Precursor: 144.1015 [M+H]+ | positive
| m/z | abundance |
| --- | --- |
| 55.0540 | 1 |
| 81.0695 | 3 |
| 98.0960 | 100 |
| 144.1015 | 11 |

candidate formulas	C7H13NO2 (-2.8 ppm)
formula	C7H13NO2
fragments	98.0960 C6H12N+, 81.0695 C6H9+
neutral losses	CH2O2 (formic acid (or H2O + CO)) to 98.0960
smiles	NC(CC1CCC1)C(=O)O
instrument	Orbitrap ID-X
collision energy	15% (normalized)
